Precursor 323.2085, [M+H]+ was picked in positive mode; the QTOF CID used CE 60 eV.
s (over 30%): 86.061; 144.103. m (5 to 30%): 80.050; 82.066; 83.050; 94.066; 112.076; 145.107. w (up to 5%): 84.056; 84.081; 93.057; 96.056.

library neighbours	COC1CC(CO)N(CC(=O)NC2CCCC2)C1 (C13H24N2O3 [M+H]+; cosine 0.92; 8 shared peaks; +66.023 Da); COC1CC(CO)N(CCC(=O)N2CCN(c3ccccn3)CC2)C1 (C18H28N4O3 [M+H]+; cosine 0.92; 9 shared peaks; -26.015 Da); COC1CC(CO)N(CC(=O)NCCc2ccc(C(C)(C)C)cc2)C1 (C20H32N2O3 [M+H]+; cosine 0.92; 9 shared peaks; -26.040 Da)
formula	C16H26N4O3
smiles	N1(CC(=O)Nc2ccnn2C2CCCC2)CC(OC)CC1CO
